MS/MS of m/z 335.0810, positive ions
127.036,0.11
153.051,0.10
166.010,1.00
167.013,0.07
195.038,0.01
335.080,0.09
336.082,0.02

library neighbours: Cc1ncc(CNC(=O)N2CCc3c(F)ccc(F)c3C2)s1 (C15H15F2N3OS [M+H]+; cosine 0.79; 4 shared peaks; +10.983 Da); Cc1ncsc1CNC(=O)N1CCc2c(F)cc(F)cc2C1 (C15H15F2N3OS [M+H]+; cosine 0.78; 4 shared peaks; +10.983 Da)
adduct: [M+H]+
neutral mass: 334.0729
formula: C17H10F4N2O
rdbe: 12
groups: amide, nitrile, benzene ring, aryl fluoride
name: 4-cyano-N-[(1R,2S)-2-(2,6-difluorophenyl)cyclopropyl]-2,6-difluorobenzamide
smiles: N#Cc1cc(F)c(C(=O)NC2CC2c2c(F)cccc2F)c(F)c1
instrument: Bruker timsTOF Pro 2
collision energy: 20 eV
ccs: 246.8
